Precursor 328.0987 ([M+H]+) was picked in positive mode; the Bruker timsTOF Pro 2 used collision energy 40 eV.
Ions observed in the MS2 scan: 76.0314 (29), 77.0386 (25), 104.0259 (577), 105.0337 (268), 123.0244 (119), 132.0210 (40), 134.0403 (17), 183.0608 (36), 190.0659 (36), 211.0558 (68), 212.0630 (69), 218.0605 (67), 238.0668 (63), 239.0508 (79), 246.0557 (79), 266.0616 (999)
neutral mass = 327.0907
diagnostic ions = 105.0337 = benzoyl; 77.0386 = phenyl
formula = C18H14FNO4
rdbe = 12
groups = ester; alcohol; benzene ring; aryl fluoride
smiles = O=C(OCCO)c1ccccc1-c1ncc(-c2ccccc2F)o1
